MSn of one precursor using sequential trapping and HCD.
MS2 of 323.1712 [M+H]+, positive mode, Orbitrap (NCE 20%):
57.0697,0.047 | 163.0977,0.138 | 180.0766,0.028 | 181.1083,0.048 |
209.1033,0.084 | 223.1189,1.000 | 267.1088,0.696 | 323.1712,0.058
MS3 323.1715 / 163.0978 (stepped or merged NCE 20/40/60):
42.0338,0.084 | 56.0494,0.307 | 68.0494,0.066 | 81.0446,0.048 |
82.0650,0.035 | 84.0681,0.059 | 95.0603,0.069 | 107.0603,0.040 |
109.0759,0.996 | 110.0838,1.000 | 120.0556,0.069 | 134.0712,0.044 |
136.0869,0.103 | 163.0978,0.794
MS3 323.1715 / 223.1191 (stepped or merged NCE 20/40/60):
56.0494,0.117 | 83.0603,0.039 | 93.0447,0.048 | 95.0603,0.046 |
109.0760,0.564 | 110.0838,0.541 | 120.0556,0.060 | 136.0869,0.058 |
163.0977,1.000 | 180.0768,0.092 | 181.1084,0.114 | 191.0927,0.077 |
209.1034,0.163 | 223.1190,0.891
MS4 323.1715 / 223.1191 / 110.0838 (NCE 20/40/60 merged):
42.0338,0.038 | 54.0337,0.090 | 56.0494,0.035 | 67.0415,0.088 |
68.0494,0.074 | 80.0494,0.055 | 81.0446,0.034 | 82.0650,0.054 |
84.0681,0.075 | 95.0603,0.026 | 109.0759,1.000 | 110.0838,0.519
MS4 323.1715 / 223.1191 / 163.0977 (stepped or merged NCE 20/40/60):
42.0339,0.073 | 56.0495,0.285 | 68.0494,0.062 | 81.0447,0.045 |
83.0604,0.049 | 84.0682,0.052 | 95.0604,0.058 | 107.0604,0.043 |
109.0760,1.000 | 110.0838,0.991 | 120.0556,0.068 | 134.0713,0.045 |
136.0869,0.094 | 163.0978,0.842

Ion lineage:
C15H23N4O4+, minus C7H12O4 gives C8H11N4+
C15H23N4O4+, minus C5H8O2 gives C10H15N4O2+, minus C4H5N2O2 gives C6H10N2+
C15H23N4O4+, minus C5H8O2 gives C10H15N4O2+, minus C2H4O2 gives C8H11N4+
FORMULA: C15H22N4O4
SMILES: COC(=O)c1cncc(N2CCN(C(=O)OC(C)(C)C)CC2)n1
